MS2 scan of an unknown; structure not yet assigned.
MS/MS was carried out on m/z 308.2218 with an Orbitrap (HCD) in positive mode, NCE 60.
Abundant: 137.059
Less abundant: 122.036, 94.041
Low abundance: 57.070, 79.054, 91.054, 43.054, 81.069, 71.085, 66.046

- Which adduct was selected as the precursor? [M+H]+
- Neutral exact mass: 307.2147
- Give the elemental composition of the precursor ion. C18H30NO3+
- Give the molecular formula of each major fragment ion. 137.059 C8H9O2+; 122.036 C7H6O2+; 94.041 C6H6O+
- m/z 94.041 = C6H6O+
- If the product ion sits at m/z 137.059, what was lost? C10H21NO
- Predicted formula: C18H29NO3
- What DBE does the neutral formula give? 5
- Chemical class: Phenols
- Substructures: amide; phenol; methoxy; benzene ring; long alkyl chain
- What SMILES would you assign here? CCCCCCCCCC(=O)NCc1ccc(O)c(OC)c1
- Which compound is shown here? n-vanillyldecanamide
- Taxa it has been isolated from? Capsicum annuum
